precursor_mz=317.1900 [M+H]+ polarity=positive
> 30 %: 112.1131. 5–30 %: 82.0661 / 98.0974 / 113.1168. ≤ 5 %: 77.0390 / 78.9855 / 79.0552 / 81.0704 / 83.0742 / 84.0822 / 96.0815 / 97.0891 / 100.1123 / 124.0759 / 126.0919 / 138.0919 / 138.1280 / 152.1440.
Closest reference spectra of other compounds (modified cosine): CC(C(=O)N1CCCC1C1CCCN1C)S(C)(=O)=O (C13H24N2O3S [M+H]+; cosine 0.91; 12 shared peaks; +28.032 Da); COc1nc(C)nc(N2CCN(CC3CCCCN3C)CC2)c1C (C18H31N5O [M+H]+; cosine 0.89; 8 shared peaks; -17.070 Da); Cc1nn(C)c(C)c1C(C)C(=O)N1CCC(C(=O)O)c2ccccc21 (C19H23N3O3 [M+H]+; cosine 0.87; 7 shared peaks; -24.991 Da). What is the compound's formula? C15H28N2O3S. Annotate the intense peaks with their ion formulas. 152.1440 C10H18N+; 112.1131 C7H14N+; 98.0974 C6H12N+; 97.0891 C6H11N+; 96.0815 C6H10N+; 84.0822 C5H10N+; 82.0661 C5H8N+; 79.0552 C6H7+. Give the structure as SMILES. CS(=O)(=O)CC(=O)N1CCCC(CN2CCCCCC2)C1. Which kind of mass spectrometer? Bruker timsTOF Pro 2. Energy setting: 60 eV. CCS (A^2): 166.1.
